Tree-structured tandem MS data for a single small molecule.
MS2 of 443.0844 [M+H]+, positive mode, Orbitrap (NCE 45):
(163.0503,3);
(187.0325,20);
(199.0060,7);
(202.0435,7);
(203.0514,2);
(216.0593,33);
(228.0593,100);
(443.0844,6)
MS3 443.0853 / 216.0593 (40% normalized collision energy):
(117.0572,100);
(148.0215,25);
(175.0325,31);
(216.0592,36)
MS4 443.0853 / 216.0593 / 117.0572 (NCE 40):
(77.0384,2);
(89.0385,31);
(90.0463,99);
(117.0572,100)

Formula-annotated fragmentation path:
C20H19N4O4S2+, minus C9H9NO4S gives C11H10N3S+
{"formula": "C20H18N4O4S2", "smiles": "Cc1nn2c(CNS(=O)(=O)c3ccc4c(c3)OCCO4)c(-c3ccccc3)nc2s1", "name": "N-({2-METHYL-6-PHENYLIMIDAZO[2,1-B][1,3,4]THIADIAZOL-5-YL}METHYL)-2,3-DIHYDRO-1,4-BENZODIOXINE-6-SULFONAMIDE"}
